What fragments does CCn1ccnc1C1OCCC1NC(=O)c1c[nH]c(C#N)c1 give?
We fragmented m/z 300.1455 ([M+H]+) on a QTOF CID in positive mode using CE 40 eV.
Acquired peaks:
mass, Rel. Int., Ion
86.0581, 13, 
91.0302, 7, C5H3N2+
97.0765, 18, C5H9N2+
109.0768, 12, C6H9N2+
119.0243, 79, C6H3N2O+
137.0703, 24, C7H9N2O+
137.1085, 12, C8H13N2+
147.0901, 6, 
152.1179, 29, C8H14N3+
164.1187, 100, C9H14N3+
165.1021, 21, C9H13N2O+
182.1329, 16, 
